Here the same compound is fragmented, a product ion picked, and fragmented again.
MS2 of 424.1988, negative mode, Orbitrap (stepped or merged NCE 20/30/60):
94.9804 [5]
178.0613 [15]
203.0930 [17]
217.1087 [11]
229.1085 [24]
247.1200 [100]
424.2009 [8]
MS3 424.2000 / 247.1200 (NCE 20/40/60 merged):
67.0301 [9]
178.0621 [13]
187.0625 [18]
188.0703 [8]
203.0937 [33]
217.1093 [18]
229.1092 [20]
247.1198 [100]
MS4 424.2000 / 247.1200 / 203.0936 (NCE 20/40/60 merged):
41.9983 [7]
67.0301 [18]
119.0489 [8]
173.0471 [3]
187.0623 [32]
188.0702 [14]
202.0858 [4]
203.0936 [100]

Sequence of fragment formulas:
C22H26N5O4-, minus C10H11NO2 gives C12H15N4O2-, minus C2H4O gives C10H11N4O-
How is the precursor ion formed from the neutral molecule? [M-H]-. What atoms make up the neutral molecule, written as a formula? C22H27N5O4. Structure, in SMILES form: c1cc(OCC)ccc1NC(=O)Cn1c(N2CCOCC2)nc2cc(C)n(C)c2c1=O. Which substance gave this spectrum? 2-[5,6-DIMETHYL-2-(MORPHOLIN-4-YL)-4-OXO-3H,4H,5H-PYRROLO[3,2-D]PYRIMIDIN-3-YL]-N-(4-ETHOXYPHENYL)ACETAMIDE.
